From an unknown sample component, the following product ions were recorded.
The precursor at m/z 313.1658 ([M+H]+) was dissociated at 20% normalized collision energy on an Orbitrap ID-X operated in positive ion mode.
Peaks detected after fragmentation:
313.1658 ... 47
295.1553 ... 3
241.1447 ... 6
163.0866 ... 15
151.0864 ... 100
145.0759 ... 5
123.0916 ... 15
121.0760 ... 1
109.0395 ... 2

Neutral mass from [M+H]+: 313.1658 - 1.0073 = 312.1585 Da.
5 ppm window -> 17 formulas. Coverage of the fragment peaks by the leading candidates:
C17H20N4O2 -0.3 ppm, 100%
C14H21FN4O3 -4.0 ppm, 94%
C10H17FN10O +4.6 ppm, 98%
Assigned: C17H20N4O2; ppm error -0.3; rings + double bonds 10.
Diagnostic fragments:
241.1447 C14H17N4+, loss of C3H4O2
163.0866 C9H11N2O+, loss of C8H10N2O
151.0864 C8H11N2O+, loss of C9H10N2O
145.0759 C9H9N2+, loss of C8H12N2O2
123.0916 C7H11N2+, loss of C10H10N2O2
These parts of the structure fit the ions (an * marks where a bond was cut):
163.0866 *N1CCC(=O)Nc2ccccc21
151.0864 *C(=O)Cc1ccn(C(C)C)n1
123.0916 *Cc1ccn(C(C)C)n1
Note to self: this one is CC(C)n1ccc(CC(=O)N2CCC(=O)Nc3ccccc32)n1, C17H20N4O2.
